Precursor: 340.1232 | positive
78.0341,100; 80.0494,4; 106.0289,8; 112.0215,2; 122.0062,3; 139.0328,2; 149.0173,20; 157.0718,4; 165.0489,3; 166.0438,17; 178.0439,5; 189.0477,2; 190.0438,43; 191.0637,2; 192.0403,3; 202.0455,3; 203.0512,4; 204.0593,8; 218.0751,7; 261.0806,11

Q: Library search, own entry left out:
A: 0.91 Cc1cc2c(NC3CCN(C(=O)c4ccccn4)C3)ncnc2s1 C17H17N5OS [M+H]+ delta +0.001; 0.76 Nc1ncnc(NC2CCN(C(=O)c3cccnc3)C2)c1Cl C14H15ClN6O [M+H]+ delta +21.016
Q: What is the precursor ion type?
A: [M+H]+
Q: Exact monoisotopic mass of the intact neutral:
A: 339.1154
Q: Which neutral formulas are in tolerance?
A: C17H17N5OS (+1.6 ppm), C8H17F4N5O5 (-1.9 ppm), C16H19ClFN3O2 (+2.8 ppm); 64 CHNOPSFCl formulas within 10 ppm
Q: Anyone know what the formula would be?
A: C17H17N5OS
Q: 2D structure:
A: Cc1csc2ncnc(NC3CCN(C(=O)c4ccccn4)C3)c12
Q: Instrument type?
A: Bruker timsTOF Pro 2
Q: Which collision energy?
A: 60 eV
Q: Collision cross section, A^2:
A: 177.4
